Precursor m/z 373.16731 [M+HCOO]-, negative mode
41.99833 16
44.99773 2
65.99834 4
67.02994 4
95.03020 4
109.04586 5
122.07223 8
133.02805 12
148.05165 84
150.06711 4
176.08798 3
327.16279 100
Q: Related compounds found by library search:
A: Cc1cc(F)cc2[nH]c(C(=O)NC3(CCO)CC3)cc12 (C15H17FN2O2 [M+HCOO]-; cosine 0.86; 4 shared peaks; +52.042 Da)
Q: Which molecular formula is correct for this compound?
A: C18H21FN4O
Q: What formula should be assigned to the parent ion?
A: C19H22FN4O3-
Q: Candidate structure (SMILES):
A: c1(CC)ncc(NC(=O)N2CCC(Cc3ccc(F)cc3)C2)cn1
Q: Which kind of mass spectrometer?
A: Orbitrap ID-X, MSn scans merged into one pseudo-MS2
Q: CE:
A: stepped or merged NCE 15/20/40/60
